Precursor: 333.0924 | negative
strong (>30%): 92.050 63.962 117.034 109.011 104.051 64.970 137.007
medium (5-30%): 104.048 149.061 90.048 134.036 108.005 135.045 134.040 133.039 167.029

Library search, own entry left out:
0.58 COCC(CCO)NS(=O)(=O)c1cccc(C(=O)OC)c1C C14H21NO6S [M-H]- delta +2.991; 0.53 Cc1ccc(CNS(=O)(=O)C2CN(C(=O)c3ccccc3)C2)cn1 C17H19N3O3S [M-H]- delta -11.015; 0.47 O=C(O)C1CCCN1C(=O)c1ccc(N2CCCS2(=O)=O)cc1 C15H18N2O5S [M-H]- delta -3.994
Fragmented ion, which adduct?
[M-H]-
Formula:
C16H18N2O4S
MS2 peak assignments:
117.034 C8H5O-; 92.050 C6H6N-; 63.962 O2S-
Which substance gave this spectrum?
methyl 2-methyl-3-{[(6-methylpyridin-3-yl)methyl]sulfamoyl}benzoate
Molecular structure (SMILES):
COC(=O)c1cccc(S(=O)(=O)NCc2ccc(C)nc2)c1C
Instrument:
Bruker timsTOF Pro 2
CE:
60 eV
Collision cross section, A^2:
180.0
